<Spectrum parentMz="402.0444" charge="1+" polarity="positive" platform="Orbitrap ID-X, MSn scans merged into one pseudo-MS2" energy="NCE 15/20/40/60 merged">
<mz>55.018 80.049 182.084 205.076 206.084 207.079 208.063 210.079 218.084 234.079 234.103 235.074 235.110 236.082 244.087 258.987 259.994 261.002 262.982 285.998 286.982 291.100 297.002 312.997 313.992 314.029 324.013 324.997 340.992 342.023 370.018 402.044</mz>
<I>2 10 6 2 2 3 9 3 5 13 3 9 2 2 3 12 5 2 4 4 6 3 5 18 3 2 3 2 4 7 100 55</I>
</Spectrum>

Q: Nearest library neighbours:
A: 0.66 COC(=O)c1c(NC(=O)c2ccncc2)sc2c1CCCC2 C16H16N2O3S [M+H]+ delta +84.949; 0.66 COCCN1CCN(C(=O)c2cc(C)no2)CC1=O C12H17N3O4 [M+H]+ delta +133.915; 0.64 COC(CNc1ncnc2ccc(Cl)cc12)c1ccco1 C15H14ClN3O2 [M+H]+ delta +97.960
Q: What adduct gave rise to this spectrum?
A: [M+H]+
Q: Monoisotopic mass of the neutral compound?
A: 401.0375
Q: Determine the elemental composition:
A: C18H16BrN3O3
Q: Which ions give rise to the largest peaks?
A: 370.018 C17H13BrN3O2+, 312.997 C15H10BrN2O+, 234.079 C15H10N2O+
Q: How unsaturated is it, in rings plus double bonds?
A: 12
Q: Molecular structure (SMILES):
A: COC(=O)CCC1N=C(c2ccccn2)c2cc(Br)ccc2NC1=O
